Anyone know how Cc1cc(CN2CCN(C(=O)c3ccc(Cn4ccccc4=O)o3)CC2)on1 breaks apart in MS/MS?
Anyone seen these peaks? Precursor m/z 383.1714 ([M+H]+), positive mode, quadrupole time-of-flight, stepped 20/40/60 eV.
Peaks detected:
strong (>30%): 178.099 288.135
medium (5-30%): 81.036 96.045 109.029 192.090 205.098 383.172
weak (<5%): 83.061 97.076 177.103 206.095
CCS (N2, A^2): 184.3
